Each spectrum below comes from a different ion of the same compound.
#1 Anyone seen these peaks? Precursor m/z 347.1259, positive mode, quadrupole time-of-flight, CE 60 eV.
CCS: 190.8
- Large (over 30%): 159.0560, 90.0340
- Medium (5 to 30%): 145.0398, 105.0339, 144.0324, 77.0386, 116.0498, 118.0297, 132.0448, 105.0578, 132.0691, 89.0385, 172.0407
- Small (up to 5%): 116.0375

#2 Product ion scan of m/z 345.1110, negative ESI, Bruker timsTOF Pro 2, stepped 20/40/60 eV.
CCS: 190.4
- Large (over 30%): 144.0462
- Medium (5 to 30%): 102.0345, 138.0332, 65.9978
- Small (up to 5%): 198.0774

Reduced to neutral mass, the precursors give 346.1186 from 347.1259 as [M+H]+; 346.1183 from 345.1110 as [M-H]-.
{"formula": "C18H14N6O2", "fragments": "from the [M+H]+ precursor, 159.0560 C9H7N2O+; 116.0498 C8H6N+; 105.0339 C7H5O+; 90.0340 C6H4N+; 77.0386 C6H5+", "smiles": "Cn1nnnc1-c1cccc(NC(=O)c2cc(-c3ccccc3)on2)c1"}
